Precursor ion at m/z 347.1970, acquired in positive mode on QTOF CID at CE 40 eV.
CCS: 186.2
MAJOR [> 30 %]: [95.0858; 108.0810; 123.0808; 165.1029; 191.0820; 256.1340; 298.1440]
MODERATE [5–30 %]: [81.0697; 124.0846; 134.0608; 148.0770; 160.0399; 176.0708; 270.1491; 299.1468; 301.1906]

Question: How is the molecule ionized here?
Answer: [M+H]+
Question: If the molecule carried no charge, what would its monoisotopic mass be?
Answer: 346.1893
Question: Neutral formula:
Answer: C19H26N2O4
Question: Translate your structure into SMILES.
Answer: CNC(=O)c1ccc(C)c(NC(=O)CC2(CC(=O)O)CCCCC2)c1
Question: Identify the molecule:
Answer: 2-[1-({[2-methyl-5-(methylcarbamoyl)phenyl]carbamoyl}methyl)cyclohexyl]acetic acid
